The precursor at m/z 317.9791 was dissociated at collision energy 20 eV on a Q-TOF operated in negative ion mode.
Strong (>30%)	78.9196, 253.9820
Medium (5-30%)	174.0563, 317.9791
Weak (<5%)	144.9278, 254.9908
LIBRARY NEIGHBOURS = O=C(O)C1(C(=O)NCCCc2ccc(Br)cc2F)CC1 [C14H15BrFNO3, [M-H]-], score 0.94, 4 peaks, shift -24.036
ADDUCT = [M-H]-
FORMULA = C11H11BrFNO4
DIAGNOSTIC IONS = 78.9196 = bromide
SMILES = OC(=O)C1(CF)CCN(C(=O)c2occc2Br)C1
